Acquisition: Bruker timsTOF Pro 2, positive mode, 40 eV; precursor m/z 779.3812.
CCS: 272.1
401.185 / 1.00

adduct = [2M+Na]+
formula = C23H26N2O3
